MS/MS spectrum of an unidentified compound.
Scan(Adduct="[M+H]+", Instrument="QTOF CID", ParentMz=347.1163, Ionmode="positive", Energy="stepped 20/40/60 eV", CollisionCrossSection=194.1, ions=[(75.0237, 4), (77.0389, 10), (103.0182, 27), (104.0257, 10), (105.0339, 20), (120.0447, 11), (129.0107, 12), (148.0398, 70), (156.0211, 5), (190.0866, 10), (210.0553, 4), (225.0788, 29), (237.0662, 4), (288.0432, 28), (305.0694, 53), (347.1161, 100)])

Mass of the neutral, [M+H]+ basis: 347.1163 - 1.0073 = 346.1090 Da
Mass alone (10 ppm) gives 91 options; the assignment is C18H19ClN2O3, error +1.7 ppm, RDBE 10.
Subformula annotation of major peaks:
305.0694 C15H14ClN2O3+, loss of propene (C3H6)
288.0432 C15H11ClNO3+, loss of C3H9N
148.0398 C8H6NO2+, loss of C10H14ClNO
129.0107 C6H6ClO+, loss of C12H14N2O2
120.0447 C7H6NO+, loss of C11H14ClNO2
105.0339 C7H5O+, loss of C11H15ClN2O2; benzoyl
103.0182 C7H3O+, loss of C11H17ClN2O2
Substructure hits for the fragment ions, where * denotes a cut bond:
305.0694 *NC(=O)c1ccc(C(=O)Nc2cc(OC)ccc2Cl)cc1
288.0432 *C(=O)c1ccc(C(=O)Nc2cc(OC)ccc2Cl)cc1
129.0107 *Oc1ccc(Cl)c(*)c1
The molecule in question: N1-(2-chloro-5-methoxyphenyl)-N4-(propan-2-yl)benzene-1,4-dicarboxamide (C18H19ClN2O3), SMILES O=C(NC(C)C)c1ccc(C(=O)Nc2cc(OC)ccc2Cl)cc1.
